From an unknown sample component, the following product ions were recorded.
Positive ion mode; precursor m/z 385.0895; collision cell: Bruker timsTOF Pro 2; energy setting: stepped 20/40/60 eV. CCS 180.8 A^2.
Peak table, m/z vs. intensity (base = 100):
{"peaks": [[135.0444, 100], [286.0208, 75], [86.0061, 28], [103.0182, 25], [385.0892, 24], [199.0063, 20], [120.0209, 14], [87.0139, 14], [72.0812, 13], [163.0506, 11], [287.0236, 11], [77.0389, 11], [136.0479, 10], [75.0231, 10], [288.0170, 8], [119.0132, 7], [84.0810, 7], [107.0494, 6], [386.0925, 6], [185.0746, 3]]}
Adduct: [M+H]+
Formula: C16H20N2O5S2
Groups: ester; amide; methoxy; sulfonamide; thioether; benzene ring
Smiles: COC(=O)c1cccc(S(=O)(=O)N2CSCC2C(=O)N(C)C2CC2)c1
Name: methyl 3-({4-[cyclopropyl(methyl)carbamoyl]-1,3-thiazolidin-3-yl}sulfonyl)benzoate
